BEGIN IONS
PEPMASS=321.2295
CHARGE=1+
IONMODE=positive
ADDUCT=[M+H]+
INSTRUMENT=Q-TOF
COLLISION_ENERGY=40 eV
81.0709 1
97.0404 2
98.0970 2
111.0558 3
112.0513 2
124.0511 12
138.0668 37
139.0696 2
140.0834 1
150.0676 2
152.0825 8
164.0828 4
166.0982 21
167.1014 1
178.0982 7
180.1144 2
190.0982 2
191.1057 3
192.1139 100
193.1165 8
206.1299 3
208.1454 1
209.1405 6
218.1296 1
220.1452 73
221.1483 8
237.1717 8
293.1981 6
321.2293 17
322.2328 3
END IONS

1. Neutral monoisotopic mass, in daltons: 320.2212
2. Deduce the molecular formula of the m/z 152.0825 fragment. C7H10N3O+
3. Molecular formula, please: C17H28N4O2
4. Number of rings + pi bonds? 6
5. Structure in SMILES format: CCOc1ccc(N2CCCC(CNC(=O)C(C)(C)C)C2)nn1
6. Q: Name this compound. N-{[1-(6-ethoxypyridazin-3-yl)piperidin-3-yl]methyl}-2,2-dimethylpropanamide
